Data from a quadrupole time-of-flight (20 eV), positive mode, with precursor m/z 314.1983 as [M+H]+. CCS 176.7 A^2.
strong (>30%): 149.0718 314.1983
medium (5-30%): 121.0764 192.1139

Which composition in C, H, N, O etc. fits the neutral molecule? C17H23N5O. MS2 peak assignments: 192.1139 C10H14N3O+, 149.0718 C8H9N2O+, 121.0764 C7H9N2+. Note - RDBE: 9. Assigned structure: O=C(c1cn(C)nc1C1CC1)N1CCC(Cc2ncc[nH]2)CC1.
